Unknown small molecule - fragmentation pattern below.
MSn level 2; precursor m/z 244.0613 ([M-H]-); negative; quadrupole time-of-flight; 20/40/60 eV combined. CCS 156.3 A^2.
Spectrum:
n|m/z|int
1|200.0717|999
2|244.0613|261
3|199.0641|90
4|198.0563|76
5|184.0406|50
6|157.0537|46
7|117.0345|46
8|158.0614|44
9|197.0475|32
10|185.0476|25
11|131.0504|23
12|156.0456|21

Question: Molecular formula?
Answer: C13H11NO4
Question: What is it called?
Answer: 5-(4-hydroxyphenyl)-6-methyl-2-oxo-1,2-dihydropyridine-3-carboxylic acid
Question: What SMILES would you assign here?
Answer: Cc1[nH]c(=O)c(C(=O)O)cc1-c1ccc(O)cc1
